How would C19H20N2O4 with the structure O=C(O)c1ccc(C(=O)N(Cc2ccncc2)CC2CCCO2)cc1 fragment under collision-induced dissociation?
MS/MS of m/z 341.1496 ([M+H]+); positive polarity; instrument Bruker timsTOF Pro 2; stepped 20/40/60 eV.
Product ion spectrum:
79.042   0.028 <C5H5N+>
80.050   0.155 <C5H6N+>
93.058   0.087 <C6H7N+>
94.066   0.063 <C6H8N+>
107.061   0.272 <C6H7N2+>
121.029   0.039 <C7H5O2+>
121.076   0.302 <C7H9N2+>
149.025   0.137 <C8H5O3+>
192.126   0.401 <C11H16N2O+>
255.077   0.039 <C14H11N2O3+>
341.151   1.000 <C19H21N2O4+>
CCS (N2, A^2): 189.4
